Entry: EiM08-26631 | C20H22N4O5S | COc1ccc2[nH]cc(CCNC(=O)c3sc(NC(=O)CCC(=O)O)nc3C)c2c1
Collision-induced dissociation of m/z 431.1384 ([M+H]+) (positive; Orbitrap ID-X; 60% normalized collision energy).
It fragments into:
131.0729 3
143.0729 6
159.0222 16
159.0678 21
171.0222 3
174.0913 100
213.0329 6
241.0272 2
